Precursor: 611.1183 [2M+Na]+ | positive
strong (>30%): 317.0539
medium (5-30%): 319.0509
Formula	C11H13F3N2O2S
Instrument	Bruker timsTOF Pro 2
Collision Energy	20 eV
Ccs	221.4
